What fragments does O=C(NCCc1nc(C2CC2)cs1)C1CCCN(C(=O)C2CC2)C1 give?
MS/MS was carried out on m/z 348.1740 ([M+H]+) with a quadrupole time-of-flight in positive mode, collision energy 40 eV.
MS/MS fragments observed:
84.0807 16 C5H10N+
99.0261 3
112.0758 17 C6H10NO+
124.0219 8 C6H6NS+
129.1025 5 C6H13N2O+
140.0531 3 C7H10NS+
152.0535 100 C8H10NS+
152.1076 9 C9H14NO+
169.0801 6 C8H13N2S+
180.1025 6 C10H14NO2+
262.1379 4 C14H20N3S+
280.1480 6 C14H22N3OS+
CCS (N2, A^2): 180.5
